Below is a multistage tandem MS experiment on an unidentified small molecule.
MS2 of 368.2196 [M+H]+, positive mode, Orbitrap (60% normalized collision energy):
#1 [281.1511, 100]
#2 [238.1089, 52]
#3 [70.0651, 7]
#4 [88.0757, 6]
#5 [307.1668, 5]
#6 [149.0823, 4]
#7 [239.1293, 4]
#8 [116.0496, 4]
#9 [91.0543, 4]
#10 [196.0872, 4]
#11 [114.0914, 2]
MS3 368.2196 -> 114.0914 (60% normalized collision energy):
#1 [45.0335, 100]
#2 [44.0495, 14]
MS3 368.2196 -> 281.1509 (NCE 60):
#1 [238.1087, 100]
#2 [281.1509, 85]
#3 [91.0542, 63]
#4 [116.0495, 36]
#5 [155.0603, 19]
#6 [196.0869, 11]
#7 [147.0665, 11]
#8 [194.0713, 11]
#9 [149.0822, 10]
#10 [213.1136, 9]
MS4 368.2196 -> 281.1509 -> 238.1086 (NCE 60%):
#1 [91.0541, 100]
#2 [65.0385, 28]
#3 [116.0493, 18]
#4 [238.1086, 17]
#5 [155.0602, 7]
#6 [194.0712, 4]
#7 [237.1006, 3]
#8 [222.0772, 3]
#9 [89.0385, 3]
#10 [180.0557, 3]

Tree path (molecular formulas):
C19H26N7O+ -(C13H14N6)-> C6H12NO+
C19H26N7O+ -(C4H9NO)-> C15H17N6+ -(C2H5N)-> C13H12N5+
Formula: C19H25N7O. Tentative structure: Cc1ccccc1Nc1nc(N2CCN(CCO)CC2)nc2c1cnn2C.
